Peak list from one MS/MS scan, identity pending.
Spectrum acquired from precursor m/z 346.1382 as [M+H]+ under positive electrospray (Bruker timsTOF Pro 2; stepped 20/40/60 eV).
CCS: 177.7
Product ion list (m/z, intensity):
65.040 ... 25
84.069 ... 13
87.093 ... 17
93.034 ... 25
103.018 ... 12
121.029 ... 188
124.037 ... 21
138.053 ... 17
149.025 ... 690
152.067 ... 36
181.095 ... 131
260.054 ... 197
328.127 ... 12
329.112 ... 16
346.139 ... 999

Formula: C15H18F3N3O3
Smiles: O=C(O)c1ccc(C(=O)NCC(N2CCNCC2)C(F)(F)F)cc1
